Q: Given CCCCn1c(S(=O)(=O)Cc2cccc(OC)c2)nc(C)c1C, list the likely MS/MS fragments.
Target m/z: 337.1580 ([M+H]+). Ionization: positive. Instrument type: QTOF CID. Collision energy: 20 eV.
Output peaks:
[
121.065 34
143.028 2
199.091 35
217.134 6
273.197 100
337.159 70
]
CCS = 173.5
